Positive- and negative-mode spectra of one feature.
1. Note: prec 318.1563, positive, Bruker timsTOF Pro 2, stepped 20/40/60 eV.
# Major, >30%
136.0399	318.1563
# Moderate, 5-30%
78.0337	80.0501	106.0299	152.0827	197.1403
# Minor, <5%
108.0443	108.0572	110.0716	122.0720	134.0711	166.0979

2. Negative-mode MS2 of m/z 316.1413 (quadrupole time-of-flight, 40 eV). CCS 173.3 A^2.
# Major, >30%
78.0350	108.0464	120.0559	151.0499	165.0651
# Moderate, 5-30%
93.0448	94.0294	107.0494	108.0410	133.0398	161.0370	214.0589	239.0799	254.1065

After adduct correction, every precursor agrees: 317.1490 from 318.1563 as [M+H]+; 317.1486 from 316.1413 as [M-H]-.
FORMULA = C15H19N5O3
FRAGMENTS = from the [M+H]+ precursor, 152.0827 C7H10N3O+; 136.0399 C7H6NO2+; 106.0299 C6H4NO+; 80.0501 C5H6N+; 78.0337 C5H4N+
SMILES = n1cccc(C(=O)N(C)CC2OCCC2c2ncn[nH]2)c1OC
